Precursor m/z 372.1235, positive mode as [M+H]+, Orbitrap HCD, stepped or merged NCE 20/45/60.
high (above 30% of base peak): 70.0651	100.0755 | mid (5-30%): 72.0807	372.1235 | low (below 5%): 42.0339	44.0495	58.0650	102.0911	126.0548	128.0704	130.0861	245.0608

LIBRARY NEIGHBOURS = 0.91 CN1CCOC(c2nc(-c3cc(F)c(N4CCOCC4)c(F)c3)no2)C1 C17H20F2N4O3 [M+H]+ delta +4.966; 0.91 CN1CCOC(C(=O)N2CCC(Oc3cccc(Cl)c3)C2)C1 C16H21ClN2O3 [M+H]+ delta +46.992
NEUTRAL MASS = 371.1167
CANDIDATE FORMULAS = C17H23Cl2N3O2 (-1.4 ppm), C12H19F6NO5 (-1.4 ppm), C21H22FNS2 (-4.2 ppm); 53 CHNOPSFCl formulas within 5 ppm
FORMULA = C17H23Cl2N3O2
FRAGMENTS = 245.0608 C11H15Cl2N2+; 100.0755 C5H10NO+; 72.0807 C4H10N+; 70.0651 C4H8N+; 44.0495 C2H6N+; 42.0339 C2H4N+
SMILES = CN1CCOC(C(=O)N2CCCN(c3ccc(Cl)c(Cl)c3)CC2)C1
